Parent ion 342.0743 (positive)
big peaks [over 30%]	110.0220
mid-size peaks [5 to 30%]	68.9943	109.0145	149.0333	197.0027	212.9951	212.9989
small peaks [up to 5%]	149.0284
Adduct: [M+H]+
Formula: C11H14F3N3O4S
Fragments: 212.9951 C5H4F3N2O2S+; 149.0333 C5H4F3N2+; 68.9943 CF3+
Smiles: Cn1ncc(S(=O)(=O)N2CCCC(C(=O)O)C2)c1C(F)(F)F
Name: 1-{[1-methyl-5-(trifluoromethyl)-1H-pyrazol-4-yl]sulfonyl}piperidine-3-carboxylic acid
Instrument: Bruker timsTOF Pro 2
Collision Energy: 60 eV
Ccs: 160.4
